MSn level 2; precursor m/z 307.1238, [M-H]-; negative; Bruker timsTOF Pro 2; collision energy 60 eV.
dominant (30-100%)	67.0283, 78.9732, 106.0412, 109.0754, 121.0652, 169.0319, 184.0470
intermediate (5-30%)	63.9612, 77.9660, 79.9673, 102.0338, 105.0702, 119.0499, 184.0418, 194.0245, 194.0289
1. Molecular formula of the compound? C14H20N4O2S
2. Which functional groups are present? sulfonamide; benzene ring
3. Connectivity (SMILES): CCc1ccccc1S(=O)(=O)NCc1cn(C(C)C)nn1
